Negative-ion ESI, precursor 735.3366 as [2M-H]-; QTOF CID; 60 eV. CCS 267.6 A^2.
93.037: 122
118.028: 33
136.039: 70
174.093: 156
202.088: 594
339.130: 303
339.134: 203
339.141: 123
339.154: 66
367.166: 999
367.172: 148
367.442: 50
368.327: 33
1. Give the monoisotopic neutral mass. 368.1736
2. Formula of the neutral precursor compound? C21H24N2O4
3. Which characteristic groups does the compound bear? amide, lactam, benzene ring
4. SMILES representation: c1ccc(C(=O)NC(C)c2ccc3c(c2)OC(CC)C(=O)N3)c(OCC)c1
